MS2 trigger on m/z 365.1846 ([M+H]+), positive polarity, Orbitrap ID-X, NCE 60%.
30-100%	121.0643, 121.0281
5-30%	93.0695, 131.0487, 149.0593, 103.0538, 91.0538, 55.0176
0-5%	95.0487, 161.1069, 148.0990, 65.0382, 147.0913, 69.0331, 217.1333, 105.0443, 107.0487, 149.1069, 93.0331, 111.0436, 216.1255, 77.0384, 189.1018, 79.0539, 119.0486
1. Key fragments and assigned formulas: 149.0593 C9H9O2+; 131.0487 C9H7O+; 121.0643 C8H9O+; 121.0281 C7H5O2+; 93.0695 C7H9+
2. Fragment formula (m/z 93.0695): C7H9+
3. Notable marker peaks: 91.0538 = benzyl/tropylium
4. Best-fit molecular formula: C22H24N2O3
5. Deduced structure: CCOc1ccccc1C(=O)Nc1ccc2c(c1)CCCN2C(=O)C1CC1
